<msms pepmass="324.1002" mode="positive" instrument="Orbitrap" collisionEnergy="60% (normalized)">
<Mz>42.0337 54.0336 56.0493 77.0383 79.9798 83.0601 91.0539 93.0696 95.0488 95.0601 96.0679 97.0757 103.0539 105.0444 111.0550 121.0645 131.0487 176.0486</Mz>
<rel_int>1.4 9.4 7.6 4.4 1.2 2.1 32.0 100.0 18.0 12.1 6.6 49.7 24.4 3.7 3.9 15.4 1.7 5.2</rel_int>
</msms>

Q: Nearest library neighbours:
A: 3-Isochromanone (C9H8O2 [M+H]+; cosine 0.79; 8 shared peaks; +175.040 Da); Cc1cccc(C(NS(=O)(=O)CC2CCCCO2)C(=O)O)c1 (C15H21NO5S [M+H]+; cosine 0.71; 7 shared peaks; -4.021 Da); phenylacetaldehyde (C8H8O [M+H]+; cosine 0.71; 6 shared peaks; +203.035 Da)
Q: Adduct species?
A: [M+H]+
Q: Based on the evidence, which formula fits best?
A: C14H17N3O4S
Q: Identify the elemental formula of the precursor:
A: C14H18N3O4S+
Q: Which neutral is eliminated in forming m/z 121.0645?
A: C6H9N3O3S
Q: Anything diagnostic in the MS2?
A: 91.0539 = benzyl/tropylium, 77.0383 = phenyl
Q: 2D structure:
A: Cc1cnn(C)c1S(=O)(=O)NCc1ccccc1CC(=O)O
